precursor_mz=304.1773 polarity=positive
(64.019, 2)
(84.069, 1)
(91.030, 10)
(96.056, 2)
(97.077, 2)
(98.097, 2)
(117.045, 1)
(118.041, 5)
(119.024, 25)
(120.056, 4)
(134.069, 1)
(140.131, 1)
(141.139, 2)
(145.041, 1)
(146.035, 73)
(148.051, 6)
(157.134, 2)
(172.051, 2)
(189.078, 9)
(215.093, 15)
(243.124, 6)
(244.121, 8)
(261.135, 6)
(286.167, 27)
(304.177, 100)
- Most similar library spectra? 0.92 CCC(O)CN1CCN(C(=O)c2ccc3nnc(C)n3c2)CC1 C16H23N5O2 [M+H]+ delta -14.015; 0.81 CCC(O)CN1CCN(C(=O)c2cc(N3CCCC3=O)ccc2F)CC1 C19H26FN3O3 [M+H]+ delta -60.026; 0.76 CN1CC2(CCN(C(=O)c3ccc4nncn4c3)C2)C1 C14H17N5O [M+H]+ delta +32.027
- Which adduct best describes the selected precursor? [M+H]+
- What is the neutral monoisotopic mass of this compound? 303.1695
- Formula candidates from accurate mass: C15H21N5O2 (+1.6 ppm), C12H25ClF3N3 (+3.7 ppm), C14H26ClN3O2 (-4.4 ppm), C13H20F3N5 (+9.7 ppm); 14 CHNOPSFCl formulas within 10 ppm
- Which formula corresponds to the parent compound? C15H21N5O2
- Identify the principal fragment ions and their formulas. 286.167 C15H20N5O+; 215.093 C11H11N4O+; 146.035 C7H4N3O+
- Resolved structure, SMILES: C(C)C(O)CN1CCN(C(=O)c2ccc3nncn3c2)CC1
- MS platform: Bruker timsTOF Pro 2
- Which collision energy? 20/40/60 eV combined
- CCS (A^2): 182.4
